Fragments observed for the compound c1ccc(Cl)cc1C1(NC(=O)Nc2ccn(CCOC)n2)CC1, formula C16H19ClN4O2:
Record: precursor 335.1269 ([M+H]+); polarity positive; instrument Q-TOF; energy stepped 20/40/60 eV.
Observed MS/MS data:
**SMALL** 292.122	153.034
**MEDIUM** 116.063 [C9H8+]	115.055 [C9H7+]	335.128 [C16H20ClN4O2+]	136.051 [C6H6N3O+]	151.032 [C9H8Cl+]
**LARGE** 168.062
Ion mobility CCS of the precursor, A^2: 179.4
